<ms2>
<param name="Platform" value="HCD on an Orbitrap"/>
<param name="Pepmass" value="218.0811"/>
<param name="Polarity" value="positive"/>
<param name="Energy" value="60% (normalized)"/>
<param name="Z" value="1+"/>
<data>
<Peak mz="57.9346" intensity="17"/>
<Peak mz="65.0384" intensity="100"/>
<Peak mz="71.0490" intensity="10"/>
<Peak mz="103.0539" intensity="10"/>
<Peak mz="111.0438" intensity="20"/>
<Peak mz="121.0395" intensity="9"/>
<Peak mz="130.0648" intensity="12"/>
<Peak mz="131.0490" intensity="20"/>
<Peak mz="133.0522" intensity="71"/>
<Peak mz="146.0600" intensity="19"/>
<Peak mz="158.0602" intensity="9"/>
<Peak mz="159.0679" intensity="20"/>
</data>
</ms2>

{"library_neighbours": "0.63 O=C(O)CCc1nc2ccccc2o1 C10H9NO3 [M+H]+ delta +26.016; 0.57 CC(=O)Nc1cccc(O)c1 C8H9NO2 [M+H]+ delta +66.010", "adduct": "[M+H-H2O]+", "neutral_mass": "235.0845", "candidate_formulas": "C12H13NO4 (-0.3 ppm), C10H15F2NOS (+0.6 ppm), C7H14ClN5O2 (+3.3 ppm), C6H14N5O3P (+4.1 ppm)", "formula": "C12H13NO4", "class": "1-hydroxy-2-unsubstituted benzenoids", "name": "3-(4-HYDROXYPHENYL)-4,5-DIHYDRO-5-ISOXAZOLE-ACETIC ACID METHYL ESTER", "smiles": "COC(=O)CC1CC(c2ccc(O)cc2)=NO1"}
